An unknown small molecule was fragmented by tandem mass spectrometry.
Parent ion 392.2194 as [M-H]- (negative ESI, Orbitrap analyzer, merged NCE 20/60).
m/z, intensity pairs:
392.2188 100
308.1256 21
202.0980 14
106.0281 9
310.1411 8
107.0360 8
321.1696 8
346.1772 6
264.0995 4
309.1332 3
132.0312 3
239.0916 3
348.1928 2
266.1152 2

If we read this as [M-H]-, the neutral should be 392.2194 + 1.0073 = 393.2267 Da.
23 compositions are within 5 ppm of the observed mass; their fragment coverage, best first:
C21H27N7O -2.6 ppm, 100%
C13H31N9O3S -1.0 ppm, 72%
C23H30F3NO -3.2 ppm, 63%
C21H27N7O explains the most fragment signal, so it is taken as the formula (-2.6 ppm, 12 rings plus double bonds).
Fragment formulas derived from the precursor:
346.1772 C19H20N7-, loss of C2H6O
310.1411 C15H16N7O-, loss of C6H10
309.1332 C15H15N7O-, loss of C6H11
308.1256 C15H14N7O-, loss of C6H12
264.0995 C13H10N7-, loss of C8H16O
132.0312 C5H2N5-, loss of C16H24N2O
Putative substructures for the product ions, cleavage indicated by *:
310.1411 *Nc1nc(Nc2ccc(N3CCOCC3)cc2)nc2nc[nH]c12
309.1332 *Nc1nc(Nc2ccc(N3CCOCC3)cc2)nc2nc[nH]c12
308.1256 *Nc1nc(Nc2ccc(N3CCOCC3)cc2)nc2nc[nH]c12
Identity: Reversine, C21H27N7O, structure C1CN(c2ccc(Nc3nc(NC4CCCCC4)c4[nH]cnc4n3)cc2)CCO1.
